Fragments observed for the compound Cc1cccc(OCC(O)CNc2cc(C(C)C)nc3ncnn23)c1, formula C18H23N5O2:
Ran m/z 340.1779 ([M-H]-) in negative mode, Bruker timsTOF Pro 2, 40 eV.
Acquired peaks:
mz <- c(202.111, 187.101, 176.096, 161.083, 107.050)
rel <- c(78, 5, 2, 31, 100)
annotation <- c("C10H12N5-", NA, "C8H10N5-", "C8H9N4-", "C7H7O-")
Ion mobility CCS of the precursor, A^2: 191.0
